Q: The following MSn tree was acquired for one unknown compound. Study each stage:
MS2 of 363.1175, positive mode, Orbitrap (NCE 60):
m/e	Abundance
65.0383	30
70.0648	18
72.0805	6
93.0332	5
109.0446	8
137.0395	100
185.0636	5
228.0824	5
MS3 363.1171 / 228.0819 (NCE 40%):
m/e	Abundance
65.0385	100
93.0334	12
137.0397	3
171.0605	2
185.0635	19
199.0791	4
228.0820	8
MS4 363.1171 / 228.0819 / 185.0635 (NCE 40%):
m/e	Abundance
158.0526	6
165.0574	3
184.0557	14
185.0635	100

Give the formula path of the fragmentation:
C18H20FN2O3S+, minus C4H9NO2S gives C14H11FNO+, minus C2H3O gives C12H8FN+
adduct: [M+H]+
formula: C18H19FN2O3S
smiles: Cc1cc(C(=O)Nc2ccc(S(=O)(=O)N3CCCC3)cc2)ccc1F
